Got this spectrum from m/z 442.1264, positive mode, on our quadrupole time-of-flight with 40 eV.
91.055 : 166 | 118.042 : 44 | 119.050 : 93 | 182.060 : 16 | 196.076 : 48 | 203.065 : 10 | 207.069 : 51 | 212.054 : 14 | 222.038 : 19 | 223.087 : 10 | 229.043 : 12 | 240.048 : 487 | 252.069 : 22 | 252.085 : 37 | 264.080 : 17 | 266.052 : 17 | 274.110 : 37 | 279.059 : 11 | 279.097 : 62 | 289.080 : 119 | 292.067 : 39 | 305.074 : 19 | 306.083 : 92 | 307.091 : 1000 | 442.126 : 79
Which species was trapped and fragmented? [M+H]+
Which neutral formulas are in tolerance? C15H21ClN9O3P (-0.5 ppm), C12H30ClFN5O3PS2 (-2.0 ppm), C22H23N3O3S2 (+2.4 ppm), C12H25F2N3O10S (-8.5 ppm), C11H20ClF4N7O5 (+9.2 ppm); 251 CHNOPSFCl formulas within 10 ppm
Provide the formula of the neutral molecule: C22H23N3O3S2
What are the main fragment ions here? 307.091 C18H15N2OS+; 289.080 C18H13N2S+; 279.097 C17H15N2S+; 119.050 C8H7O+; 91.055 C7H7+
2D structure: O=C(Nc1ccc2nc(C3CC3)sc2c1)c1cccc(CN2CCS(=O)(=O)CC2)c1
